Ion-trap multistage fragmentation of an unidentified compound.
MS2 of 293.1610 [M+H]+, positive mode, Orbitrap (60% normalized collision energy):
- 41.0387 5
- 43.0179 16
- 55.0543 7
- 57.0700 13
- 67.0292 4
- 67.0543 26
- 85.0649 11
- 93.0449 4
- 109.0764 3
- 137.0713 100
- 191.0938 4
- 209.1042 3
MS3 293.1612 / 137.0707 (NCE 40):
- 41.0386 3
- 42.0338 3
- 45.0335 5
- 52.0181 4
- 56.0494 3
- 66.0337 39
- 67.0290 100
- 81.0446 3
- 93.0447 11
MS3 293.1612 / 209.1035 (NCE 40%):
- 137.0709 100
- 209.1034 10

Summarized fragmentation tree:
C14H21N4O3+, minus C5H8O gives C9H13N4O2+
- Which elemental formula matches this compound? C14H20N4O3
- Which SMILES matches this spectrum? O=C(NCC1CCCO1)c1cc(N2CCOCC2)ncn1
